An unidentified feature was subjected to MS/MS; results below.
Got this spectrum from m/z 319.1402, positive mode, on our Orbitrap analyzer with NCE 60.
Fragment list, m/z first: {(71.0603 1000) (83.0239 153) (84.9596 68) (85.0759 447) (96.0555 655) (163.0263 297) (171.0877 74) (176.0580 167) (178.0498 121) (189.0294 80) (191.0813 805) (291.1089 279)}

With [M+H]+ as the ion type, we get M = 319.1402 - 1.0073 = 318.1329.
25 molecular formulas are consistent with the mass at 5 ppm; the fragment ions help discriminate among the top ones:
C15H18N4O4 +0.4 ppm, 98%
C13H20F2N4OS +1.1 ppm, 73%
C9H19N8O3P +3.6 ppm, 90%
The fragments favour C15H18N4O4 (+0.4 ppm; RDBE 9).
Product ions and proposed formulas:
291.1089 C13H15N4O4+, loss of ethylene (C2H4)
171.0877 C6H11N4O2+, loss of C9H8O2
For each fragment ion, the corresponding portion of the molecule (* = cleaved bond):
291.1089 *OC(=O)c1ccc(Oc2nc(OC)nc(N(C)C)n2)cc1
171.0877 *Oc1nc(OC)nc(N(C)C)n1
The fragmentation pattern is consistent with CCOC(=O)c1ccc(Oc2nc(OC)nc(N(C)C)n2)cc1, formula C15H18N4O4.
